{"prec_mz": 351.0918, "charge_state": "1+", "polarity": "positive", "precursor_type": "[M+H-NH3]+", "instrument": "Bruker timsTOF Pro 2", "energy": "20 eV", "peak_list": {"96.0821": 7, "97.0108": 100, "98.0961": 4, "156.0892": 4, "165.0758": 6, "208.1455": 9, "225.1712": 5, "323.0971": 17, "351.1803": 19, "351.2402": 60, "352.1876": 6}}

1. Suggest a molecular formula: C18H17N5O2S
2. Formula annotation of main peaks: 323.0971 C17H15N4OS+; 97.0108 C5H5S+
3. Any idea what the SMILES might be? NC(=O)C1Cc2ccccc2CN1C(=O)c1cn(Cc2cccs2)nn1
4. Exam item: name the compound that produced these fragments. (3S)-2-{1-[(thiophen-2-yl)methyl]-1H-1,2,3-triazole-4-carbonyl}-1,2,3,4-tetrahydroisoquinoline-3-carboxamide
